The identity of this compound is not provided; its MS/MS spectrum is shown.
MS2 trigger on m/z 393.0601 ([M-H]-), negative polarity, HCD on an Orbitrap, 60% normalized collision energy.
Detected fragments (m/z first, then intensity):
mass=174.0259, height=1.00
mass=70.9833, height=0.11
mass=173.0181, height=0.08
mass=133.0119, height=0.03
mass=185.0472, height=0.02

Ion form [M-H]-; neutral M computed as 393.0601 + 1.0073 = 394.0674.
At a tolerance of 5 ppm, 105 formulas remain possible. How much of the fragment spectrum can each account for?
C10H16ClFN10S2 +0.1 ppm, 100%
C13H17F2N4O4PS -0.6 ppm, 100%
C12H13F3N6O4S +0.7 ppm, 100%
C18H14N6OS2 +0.8 ppm, 100%
C14H19FN2O6S2 +1.3 ppm, 100%
Equal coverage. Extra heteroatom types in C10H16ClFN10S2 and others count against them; C18H14N6OS2 stands (+0.8 ppm, RDBE 15).
Product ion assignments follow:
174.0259 C9H6N2S-, loss of C9H7N4OS
173.0181 C9H5N2S-, loss of C9H8N4OS
Substructure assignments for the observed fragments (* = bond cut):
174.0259 *Nc1nc(-c2ccccc2)cs1
173.0181 *Nc1nc(-c2ccccc2)cs1
Record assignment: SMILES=CSc1nnnn1-c1ccc(C(=O)Nc2nc(-c3ccccc3)cs2)cc1; formula=C18H14N6OS2
